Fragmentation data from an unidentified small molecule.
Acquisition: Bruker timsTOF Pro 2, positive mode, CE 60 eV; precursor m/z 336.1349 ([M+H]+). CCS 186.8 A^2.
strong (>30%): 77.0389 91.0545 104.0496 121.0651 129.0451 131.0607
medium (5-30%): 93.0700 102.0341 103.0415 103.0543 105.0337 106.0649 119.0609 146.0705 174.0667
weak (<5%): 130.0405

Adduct [M+H]+ -> M = 336.1349 - 1.0073 = 335.1276 Da
Of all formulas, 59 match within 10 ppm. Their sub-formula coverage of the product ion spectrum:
C12H17N9OS -0.2 ppm, 99%
C16H18FN3O4 -1.5 ppm, 99%
C19H17N3O3 +1.9 ppm, 99%
C14H18ClN7O +4.4 ppm, 99%
Result: C19H17N3O3 (+1.9 ppm, RDBE 13). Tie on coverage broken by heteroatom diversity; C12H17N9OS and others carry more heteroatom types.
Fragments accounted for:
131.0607 C8H7N2+, loss of C11H11NO3
129.0451 C8H5N2+, loss of C11H13NO3
121.0651 C8H9O+, loss of C11H9N3O2
104.0496 C7H6N+, loss of C12H12N2O3
102.0341 C7H4N+, loss of C12H14N2O3
91.0545 C7H7+, loss of C12H11N3O3; benzyl/tropylium
77.0389 C6H5+, loss of C13H13N3O3; phenyl
Fragment-to-structure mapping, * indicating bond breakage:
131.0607 *c1cnc2ccccc2n1
129.0451 *c1cnc2ccccc2n1
104.0496 *NC(*)c1ccccc1
102.0341 *NC(*)c1ccccc1
The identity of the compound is COC(=O)CC(NC(=O)c1cnc2ccccc2n1)c1ccccc1, formula C19H17N3O3.
